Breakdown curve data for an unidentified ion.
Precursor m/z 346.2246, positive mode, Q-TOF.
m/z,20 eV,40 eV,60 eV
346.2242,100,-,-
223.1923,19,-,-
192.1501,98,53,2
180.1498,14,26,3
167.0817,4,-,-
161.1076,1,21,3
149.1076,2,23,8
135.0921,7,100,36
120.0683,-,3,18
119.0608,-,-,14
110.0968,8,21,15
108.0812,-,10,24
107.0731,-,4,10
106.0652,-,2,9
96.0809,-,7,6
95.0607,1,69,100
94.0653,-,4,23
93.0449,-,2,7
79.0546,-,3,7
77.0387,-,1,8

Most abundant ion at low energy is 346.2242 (C18H28N5O2+); at high energy it is 95.0607 (C5H7N2+).
{"adduct": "[M+H]+", "formula": "C18H27N5O2", "smiles": "CN(CC1CCCN(C)C1c1cnn(C)c1)C(=O)NCc1ccoc1"}
